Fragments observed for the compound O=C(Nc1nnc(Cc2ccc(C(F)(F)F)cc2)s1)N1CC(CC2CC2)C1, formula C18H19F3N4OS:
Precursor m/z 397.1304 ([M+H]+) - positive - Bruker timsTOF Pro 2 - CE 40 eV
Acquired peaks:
strong:
286.0260
medium:
288.0228 / 139.9917 / 112.1124 / 95.0859 / 93.0703 / 67.0542
weak:
266.0194 / 159.0416 / 91.0546 / 81.0695 / 77.0384
Ion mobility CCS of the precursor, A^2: 201.8
